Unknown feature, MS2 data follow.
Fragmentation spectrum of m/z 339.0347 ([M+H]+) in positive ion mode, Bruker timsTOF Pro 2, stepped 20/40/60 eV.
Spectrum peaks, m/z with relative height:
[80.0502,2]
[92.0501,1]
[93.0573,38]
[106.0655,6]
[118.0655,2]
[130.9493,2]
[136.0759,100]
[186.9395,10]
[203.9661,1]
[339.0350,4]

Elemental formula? C14H15BrN2O3
What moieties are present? amide; alcohol; pyridine; furan; aryl bromide
Propose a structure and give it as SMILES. Cc1cc(Br)oc1C(=O)NC(CO)Cc1ccncc1
Name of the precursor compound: 5-bromo-N-[1-hydroxy-3-(pyridin-4-yl)propan-2-yl]-3-methylfuran-2-carboxamide
